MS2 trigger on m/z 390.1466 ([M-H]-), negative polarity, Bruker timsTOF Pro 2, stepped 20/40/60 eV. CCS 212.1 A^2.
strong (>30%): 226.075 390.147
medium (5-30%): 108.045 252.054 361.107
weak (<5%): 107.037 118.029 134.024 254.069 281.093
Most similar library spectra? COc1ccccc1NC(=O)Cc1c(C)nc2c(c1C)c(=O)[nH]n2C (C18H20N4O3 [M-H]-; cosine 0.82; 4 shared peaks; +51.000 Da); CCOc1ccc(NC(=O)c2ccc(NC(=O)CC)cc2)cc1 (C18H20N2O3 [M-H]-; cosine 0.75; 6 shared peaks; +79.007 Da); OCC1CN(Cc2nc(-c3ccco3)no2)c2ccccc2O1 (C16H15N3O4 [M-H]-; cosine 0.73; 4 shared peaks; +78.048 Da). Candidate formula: C22H21N3O4. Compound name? N-{4-[(4-ethoxyphenyl)carbamoyl]phenyl}-1-methyl-2-oxo-1,2-dihydropyridine-4-carboxamide. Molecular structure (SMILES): CCOc1ccc(NC(=O)c2ccc(NC(=O)c3ccn(C)c(=O)c3)cc2)cc1.
